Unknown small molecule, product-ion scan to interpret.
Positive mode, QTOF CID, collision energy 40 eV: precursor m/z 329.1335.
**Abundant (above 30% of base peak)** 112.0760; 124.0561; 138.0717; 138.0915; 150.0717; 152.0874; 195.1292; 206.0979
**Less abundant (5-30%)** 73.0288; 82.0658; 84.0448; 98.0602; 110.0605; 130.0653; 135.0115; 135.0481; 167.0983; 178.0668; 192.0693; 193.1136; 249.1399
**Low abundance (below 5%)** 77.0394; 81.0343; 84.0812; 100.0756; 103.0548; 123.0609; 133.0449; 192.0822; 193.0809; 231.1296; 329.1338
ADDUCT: [M+H]+
NEUTRAL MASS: 328.1257
PRECURSOR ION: C15H22FN2O3S+
FRAGMENTS: 195.1292 C11H16FN2+, 150.0717 C9H9FN+, 112.0760 C6H10NO+
FORMULA: C15H21FN2O3S
RDBE: 6
GROUPS: amide; aniline nitrogen; benzene ring; aryl fluoride
SMILES: CS(=O)(=O)CCC(=O)N1CCCN(c2ccccc2F)CC1
